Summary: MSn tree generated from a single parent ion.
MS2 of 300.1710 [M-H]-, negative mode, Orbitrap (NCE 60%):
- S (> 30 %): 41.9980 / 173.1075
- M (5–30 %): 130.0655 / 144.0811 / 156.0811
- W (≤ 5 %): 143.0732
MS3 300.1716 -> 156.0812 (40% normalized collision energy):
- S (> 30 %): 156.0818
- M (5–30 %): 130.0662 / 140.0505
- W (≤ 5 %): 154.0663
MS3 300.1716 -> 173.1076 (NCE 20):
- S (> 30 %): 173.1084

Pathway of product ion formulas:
C17H22N3O2- -(C6H12N2O2)-> C11H10N-
C17H22N3O2- -(C6H9NO2)-> C11H13N2-
{"formula": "C17H23N3O2", "smiles": "Cc1cccc2[nH]cc(CCNC(=O)NC3CCOCC3)c12"}
